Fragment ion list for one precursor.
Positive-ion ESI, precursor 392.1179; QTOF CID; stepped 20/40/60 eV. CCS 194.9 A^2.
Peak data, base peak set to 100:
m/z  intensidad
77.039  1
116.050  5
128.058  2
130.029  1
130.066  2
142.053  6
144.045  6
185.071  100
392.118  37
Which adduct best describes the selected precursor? [M+H]+
Monoisotopic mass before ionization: 391.1103
Peak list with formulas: 185.071 C11H9N2O+, 142.053 C9H6N2+
Assign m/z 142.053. C9H6N2+
Neutral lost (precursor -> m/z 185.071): C9H9N3OS
Elemental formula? C20H17N5O2S
Inferred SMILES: COc1ccc(-c2nsc(NC(=O)c3cn(C)nc3-c3ccccc3)n2)cc1
